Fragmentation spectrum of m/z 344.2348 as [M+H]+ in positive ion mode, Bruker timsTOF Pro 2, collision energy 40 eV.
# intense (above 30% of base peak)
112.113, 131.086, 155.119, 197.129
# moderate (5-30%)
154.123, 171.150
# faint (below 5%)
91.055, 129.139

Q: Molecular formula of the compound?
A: C20H29N3O2
Q: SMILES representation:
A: CC(=O)N1CCC(CCNC(=O)NC2(C)Cc3ccccc3C2)CC1
